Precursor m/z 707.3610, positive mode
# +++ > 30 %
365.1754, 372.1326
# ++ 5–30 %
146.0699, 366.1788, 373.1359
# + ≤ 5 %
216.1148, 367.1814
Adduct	[2M+Na]+
Formula	C19H23FN4O
Smiles	Cc1nccc(CNC(=O)NC(c2ccccc2F)C2CCCC2)n1
Instrument	Bruker timsTOF Pro 2
Collision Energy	40 eV
Ccs	264.8
